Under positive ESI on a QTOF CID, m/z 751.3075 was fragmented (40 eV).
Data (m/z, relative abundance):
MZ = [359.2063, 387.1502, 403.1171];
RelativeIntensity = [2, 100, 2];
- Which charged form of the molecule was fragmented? [2M+Na]+
- What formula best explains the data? C19H22F2N2O3
